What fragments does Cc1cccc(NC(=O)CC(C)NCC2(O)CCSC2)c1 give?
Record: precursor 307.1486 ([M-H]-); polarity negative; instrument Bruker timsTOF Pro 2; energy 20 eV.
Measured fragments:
104.0176: 2 C3H6NOS-
106.0669: 19 C7H8N-
132.0487: 4 C5H10NOS-
148.0766: 76 C9H10NO-
174.0923: 32 C11H12NO-
245.1297: 2 C14H17N2O2-
307.1496: 100 C16H23N2O2S-
